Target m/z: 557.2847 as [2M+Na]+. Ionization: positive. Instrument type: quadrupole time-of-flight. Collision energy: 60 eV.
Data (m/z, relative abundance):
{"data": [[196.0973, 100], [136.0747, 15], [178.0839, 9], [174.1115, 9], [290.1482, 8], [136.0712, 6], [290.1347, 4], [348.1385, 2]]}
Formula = C14H21NO4
Smiles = O=C(O)CCN(CC1CCCO1)C(=O)C1CC=CC1
